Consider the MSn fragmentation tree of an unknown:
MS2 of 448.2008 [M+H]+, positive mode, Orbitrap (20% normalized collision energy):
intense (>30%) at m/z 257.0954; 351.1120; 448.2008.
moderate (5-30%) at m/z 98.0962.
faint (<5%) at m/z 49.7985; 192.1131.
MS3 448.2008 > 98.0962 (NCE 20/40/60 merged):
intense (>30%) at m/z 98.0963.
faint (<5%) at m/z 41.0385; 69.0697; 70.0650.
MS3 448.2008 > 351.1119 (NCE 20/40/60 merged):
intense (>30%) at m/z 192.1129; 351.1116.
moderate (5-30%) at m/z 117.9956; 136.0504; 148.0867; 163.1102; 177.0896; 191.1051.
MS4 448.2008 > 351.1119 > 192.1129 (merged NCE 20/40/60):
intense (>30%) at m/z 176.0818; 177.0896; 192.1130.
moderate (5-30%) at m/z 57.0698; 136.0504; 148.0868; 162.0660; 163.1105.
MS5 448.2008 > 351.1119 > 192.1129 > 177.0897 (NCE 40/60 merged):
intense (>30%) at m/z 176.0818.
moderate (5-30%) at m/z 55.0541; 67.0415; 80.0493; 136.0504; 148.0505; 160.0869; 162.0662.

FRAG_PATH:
C21H30N5O4S+ -(C15H18N4O4S)-> C6H12N+
1. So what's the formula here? C21H29N5O4S
2. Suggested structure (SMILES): Cc1noc(C)c1S(=O)(=O)N1CCC(COc2ccc3nc(C(C)(C)C)cn3n2)CC1
